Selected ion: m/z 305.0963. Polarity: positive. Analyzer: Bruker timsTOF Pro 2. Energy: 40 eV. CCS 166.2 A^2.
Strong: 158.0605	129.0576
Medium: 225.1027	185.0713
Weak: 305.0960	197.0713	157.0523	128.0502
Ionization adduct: [M+H]+. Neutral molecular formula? C15H16N2O3S. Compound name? 5-(3-methanesulfonylpyrrolidine-1-carbonyl)quinoline. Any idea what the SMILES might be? CS(=O)(=O)C1CCN(C(=O)c2cccc3ncccc23)C1.
